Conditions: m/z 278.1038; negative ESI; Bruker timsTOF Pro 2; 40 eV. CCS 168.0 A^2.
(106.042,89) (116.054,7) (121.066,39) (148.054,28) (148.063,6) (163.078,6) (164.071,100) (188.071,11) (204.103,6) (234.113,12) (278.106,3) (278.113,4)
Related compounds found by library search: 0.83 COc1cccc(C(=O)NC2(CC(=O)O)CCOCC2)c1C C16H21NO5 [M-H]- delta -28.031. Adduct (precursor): [M-H]-. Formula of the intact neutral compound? C14H17NO5. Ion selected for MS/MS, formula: C14H16NO5-. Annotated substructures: carboxylic acid; amide; methoxy; benzene ring. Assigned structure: COc1cc(C(=O)NC2CCOC2C(=O)O)ccc1C.
